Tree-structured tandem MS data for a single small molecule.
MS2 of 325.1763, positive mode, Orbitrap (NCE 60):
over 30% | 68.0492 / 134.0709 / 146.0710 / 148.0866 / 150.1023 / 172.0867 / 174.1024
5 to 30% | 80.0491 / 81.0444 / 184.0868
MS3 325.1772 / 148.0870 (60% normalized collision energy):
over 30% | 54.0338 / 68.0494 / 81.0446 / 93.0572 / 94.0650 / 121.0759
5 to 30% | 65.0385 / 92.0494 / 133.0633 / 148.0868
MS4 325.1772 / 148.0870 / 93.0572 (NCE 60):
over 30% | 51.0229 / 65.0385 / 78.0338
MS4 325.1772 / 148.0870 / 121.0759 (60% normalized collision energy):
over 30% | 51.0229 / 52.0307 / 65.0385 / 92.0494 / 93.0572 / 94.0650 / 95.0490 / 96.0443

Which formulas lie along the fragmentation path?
C17H21N6O+, minus C9H11N3O gives C8H10N3+, minus C2H3N2 gives C6H7N+
C17H21N6O+, minus C9H11N3O gives C8H10N3+, minus CHN gives C7H9N2+
Adduct	[M+H]+
Formula	C17H20N6O
Name	4-({[(2R,5S)-5-(3-cyclopropyl-1H-1,2,4-triazol-5-yl)oxolan-2-yl]methyl}amino)-6-methylpyridine-3-carbonitrile
Smiles	Cc1cc(NCC2CCC(c3nc(C4CC4)n[nH]3)O2)c(C#N)cn1
